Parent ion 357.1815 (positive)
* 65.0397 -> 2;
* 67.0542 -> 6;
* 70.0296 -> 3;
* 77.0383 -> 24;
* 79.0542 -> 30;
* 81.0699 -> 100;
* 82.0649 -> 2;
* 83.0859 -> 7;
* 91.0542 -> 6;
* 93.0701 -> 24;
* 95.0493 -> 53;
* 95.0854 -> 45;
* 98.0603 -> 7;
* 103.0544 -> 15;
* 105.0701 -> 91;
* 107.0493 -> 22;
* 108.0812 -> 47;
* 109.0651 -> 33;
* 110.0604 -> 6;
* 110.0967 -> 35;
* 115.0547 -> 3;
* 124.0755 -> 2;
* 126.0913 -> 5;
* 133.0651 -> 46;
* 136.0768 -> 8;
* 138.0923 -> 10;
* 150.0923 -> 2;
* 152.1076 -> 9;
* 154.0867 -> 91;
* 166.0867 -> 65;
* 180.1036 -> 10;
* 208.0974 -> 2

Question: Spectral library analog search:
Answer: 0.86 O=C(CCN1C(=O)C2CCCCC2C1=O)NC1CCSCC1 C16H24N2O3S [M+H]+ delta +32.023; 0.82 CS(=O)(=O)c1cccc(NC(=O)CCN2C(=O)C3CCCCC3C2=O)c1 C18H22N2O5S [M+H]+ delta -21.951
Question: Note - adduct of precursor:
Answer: [M+H]+
Question: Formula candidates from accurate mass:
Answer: C20H24N2O4 (+1.7 ppm), C16H31F2O2PS (-2.3 ppm), C15H25ClN6O2 (+4.1 ppm); 61 CHNOPSFCl formulas within 10 ppm
Question: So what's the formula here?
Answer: C20H24N2O4
Question: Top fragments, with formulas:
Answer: 154.0867 C8H12NO2+; 105.0701 C8H9+; 81.0699 C6H9+
Question: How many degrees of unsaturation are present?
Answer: 10
Question: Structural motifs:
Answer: amide, imide, benzene ring
Question: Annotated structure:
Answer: O=C(CCN1C(=O)C2CCCCC2C1=O)NC1COc2ccccc2C1
Question: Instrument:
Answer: Bruker timsTOF Pro 2
Question: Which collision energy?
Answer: 60 eV
Question: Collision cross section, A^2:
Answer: 191.6
